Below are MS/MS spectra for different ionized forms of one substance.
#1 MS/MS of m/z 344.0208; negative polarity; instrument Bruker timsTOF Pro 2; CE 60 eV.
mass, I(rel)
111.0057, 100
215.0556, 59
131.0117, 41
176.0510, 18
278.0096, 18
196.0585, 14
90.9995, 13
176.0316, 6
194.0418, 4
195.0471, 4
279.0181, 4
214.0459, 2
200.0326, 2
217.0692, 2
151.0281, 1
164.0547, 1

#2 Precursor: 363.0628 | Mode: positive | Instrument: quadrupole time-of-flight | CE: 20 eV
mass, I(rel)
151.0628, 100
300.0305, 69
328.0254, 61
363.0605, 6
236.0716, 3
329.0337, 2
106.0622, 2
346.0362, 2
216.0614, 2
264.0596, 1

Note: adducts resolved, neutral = 345.0281 from 344.0208 as [M-H]-, 345.0290 from 363.0628 as [M+NH4]+.
- So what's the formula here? C14H10F3NO4S
- Which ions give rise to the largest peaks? from the [M+NH4]+ precursor, 328.0254 C14H9F3NO3S+, 300.0305 C13H9F3NO2S+, 151.0628 C8H9NO2+
- What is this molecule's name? 2-[3-(2,4,6-trifluorobenzenesulfonamido)phenyl]acetic acid
- Enter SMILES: O=C(O)Cc1cccc(NS(=O)(=O)c2c(F)cc(F)cc2F)c1
